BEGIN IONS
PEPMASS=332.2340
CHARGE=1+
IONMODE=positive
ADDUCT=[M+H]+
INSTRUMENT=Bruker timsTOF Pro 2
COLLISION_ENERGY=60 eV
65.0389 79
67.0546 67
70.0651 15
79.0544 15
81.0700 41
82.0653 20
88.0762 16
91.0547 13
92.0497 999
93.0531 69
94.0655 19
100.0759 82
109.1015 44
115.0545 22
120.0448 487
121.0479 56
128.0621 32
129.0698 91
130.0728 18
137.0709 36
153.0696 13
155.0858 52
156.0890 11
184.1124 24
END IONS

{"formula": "C19H29N3O2", "smiles": "Cc1ncccc1C(=O)NCC1(CN2CCOCC2)CCCCC1"}
